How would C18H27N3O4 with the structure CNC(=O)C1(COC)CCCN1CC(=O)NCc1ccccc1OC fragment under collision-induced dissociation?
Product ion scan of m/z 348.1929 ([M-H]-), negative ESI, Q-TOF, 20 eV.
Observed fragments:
strong (>30%): 193.097 [C10H13N2O2-]
medium (5-30%): 317.167 348.192 [C18H26N3O4-]
weak (<5%): 285.146
Collision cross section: 187.1
